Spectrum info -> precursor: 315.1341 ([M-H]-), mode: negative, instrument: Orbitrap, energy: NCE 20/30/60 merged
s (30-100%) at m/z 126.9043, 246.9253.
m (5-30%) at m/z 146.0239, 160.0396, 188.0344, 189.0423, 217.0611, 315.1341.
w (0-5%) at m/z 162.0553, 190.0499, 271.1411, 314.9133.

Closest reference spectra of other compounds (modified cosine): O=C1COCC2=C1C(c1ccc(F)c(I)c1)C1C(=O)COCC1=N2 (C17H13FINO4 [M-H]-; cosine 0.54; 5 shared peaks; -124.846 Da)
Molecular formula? C17H20N2O4
Can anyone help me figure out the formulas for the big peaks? 217.0611 C11H9N2O3-, 189.0423 C10H7NO3-, 146.0239 C8H4NO2-
Annotation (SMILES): O=c1[nH]n(CC2COC3(CCCCC3)O2)c(=O)c2ccccc12
